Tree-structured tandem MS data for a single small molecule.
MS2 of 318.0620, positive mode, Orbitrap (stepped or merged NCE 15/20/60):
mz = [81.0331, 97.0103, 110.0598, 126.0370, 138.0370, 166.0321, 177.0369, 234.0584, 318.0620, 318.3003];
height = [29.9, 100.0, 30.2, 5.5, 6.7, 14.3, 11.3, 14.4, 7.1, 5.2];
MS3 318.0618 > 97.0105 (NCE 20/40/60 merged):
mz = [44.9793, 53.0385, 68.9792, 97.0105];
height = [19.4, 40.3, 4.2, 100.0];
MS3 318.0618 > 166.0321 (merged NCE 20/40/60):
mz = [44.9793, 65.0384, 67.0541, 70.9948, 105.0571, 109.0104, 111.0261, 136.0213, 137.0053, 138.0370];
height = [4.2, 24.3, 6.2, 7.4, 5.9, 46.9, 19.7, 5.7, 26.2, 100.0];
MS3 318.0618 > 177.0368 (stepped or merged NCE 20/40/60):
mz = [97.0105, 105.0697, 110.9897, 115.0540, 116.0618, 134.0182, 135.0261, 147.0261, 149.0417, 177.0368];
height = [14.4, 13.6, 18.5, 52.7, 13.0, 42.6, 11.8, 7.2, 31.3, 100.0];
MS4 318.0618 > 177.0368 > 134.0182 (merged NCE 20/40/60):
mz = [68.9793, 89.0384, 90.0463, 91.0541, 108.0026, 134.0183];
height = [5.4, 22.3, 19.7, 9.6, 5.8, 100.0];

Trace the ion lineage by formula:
C16H16NO2S2+ -(C11H11NO2S)-> C5H5S+
C16H16NO2S2+ -(C8H8OS)-> C8H8NOS+
C16H16NO2S2+ -(C6H7NOS)-> C10H9OS+ -(C2H3O)-> C8H6S+
How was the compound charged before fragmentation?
[M+H]+
Which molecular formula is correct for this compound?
C16H15NO2S2
What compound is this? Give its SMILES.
C(c1cccs1)N(Cc1ccoc1)C(=O)Cc1cccs1
